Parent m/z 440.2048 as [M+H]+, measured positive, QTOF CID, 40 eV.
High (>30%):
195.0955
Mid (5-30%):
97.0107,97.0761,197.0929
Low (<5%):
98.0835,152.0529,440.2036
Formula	C21H33N3O3S2
Name	N-cyclohexyl-N-(1,1-dioxo-1lambda6-thiolan-3-yl)-2-{4-[(thiophen-3-yl)methyl]piperazin-1-yl}acetamide
Smiles	O=C(CN1CCN(Cc2ccsc2)CC1)N(C1CCCCC1)C1CCS(=O)(=O)C1
